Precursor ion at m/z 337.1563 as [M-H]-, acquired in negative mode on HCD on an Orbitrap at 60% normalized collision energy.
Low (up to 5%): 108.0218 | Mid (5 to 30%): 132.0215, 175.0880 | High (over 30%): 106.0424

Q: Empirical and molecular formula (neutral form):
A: C20H22N2O3
Q: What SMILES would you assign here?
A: c1cc(NC(=O)Cc2ccc(OCC)cc2)cc(N2CCCC2=O)c1
